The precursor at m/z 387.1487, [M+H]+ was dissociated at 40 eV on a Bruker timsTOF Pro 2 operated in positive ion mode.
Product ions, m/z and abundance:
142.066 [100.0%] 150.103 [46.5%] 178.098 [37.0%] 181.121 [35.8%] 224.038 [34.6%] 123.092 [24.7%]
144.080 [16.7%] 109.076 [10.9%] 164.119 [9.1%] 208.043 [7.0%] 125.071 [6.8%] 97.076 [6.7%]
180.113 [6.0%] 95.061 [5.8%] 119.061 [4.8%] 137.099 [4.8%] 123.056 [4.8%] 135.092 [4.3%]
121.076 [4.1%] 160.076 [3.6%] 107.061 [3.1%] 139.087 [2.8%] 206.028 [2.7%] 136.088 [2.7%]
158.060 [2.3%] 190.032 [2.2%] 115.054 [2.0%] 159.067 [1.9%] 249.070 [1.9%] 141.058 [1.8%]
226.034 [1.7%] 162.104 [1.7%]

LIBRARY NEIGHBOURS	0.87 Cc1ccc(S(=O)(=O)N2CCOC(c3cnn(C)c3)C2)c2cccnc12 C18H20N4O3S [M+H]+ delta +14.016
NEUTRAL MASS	386.1413
CANDIDATE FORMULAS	C19H22N4O3S (+0.4 ppm), C13H23N8O2PS (+3.1 ppm), C11H23FN6O6S (+7.9 ppm), C16H18N8O4 (-9.5 ppm); 121 CHNOPSFCl formulas within 10 ppm
FORMULA	C19H22N4O3S
GROUPS	sulfonamide, benzene ring, pyridine, morpholine, pyrazole
SMILES	CCn1cc(C2CN(S(=O)(=O)c3ccc(C)c4ncccc34)CCO2)cn1
